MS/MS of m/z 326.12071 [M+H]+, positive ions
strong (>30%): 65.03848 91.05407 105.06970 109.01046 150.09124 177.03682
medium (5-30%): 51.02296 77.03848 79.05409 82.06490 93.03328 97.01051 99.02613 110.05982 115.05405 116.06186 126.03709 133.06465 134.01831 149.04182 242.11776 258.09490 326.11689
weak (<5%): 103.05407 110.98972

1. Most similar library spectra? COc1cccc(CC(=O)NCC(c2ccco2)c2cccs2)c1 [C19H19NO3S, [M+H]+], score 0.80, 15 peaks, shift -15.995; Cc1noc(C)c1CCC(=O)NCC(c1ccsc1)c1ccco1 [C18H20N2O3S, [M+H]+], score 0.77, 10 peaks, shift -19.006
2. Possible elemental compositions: C19H19NO2S (-0.7 ppm), C14H20ClN5S (+2.0 ppm), C7H19F3N5O4P (+2.3 ppm), C13H25Cl2N3S (-3.7 ppm), C12H22ClFN3O2P (+3.7 ppm); 24 CHNOPSFCl formulas within 5 ppm
3. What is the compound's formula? C19H19NO2S
4. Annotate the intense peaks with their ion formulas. 177.03682 C10H9OS+, 109.01046 C6H5S+, 105.06970 C8H9+
5. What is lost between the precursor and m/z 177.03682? C9H11NO
6. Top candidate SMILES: O=C(CCc1ccccc1)NCC(c1ccco1)c1cccs1
7. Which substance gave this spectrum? N-[2-(furan-2-yl)-2-(thiophen-2-yl)ethyl]-3-phenylpropanamide
8. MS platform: Orbitrap ID-X, MSn scans merged into one pseudo-MS2
9. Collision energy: merged NCE 15/20/40/60
